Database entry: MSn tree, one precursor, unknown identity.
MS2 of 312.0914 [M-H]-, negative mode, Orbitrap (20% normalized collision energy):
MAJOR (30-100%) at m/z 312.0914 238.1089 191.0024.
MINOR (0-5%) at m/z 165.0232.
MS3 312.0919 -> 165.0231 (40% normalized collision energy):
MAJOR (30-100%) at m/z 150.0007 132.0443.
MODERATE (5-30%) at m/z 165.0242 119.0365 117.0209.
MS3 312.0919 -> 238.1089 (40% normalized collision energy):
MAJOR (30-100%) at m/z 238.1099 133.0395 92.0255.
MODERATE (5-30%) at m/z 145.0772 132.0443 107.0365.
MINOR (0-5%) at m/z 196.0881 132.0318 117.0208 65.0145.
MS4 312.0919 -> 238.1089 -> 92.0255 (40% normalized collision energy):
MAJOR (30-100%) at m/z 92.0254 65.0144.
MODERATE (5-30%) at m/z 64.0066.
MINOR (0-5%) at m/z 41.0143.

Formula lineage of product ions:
C15H14N5OS- -(C9H9NO)-> C6H5N4S-
formula: C15H15N5OS
smiles: Cc1cccc(C)c1NC(=O)CSc1ncnc2nc[nH]c12
